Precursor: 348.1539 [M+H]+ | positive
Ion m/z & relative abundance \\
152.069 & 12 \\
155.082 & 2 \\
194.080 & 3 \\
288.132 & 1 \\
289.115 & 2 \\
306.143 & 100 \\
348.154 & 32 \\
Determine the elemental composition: C15H20F3N3O3
Interpreted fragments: 306.143 C13H19F3N3O2+, 152.069 C6H9F3N+
What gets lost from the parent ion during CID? C2H2O (ketene) to 306.143
Structure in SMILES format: CCCc1nc(C(=O)NC2CCC(C(F)(F)F)N(C(C)=O)C2)co1
MS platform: Bruker timsTOF Pro 2
Which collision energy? 20 eV
Collision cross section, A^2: 172.2
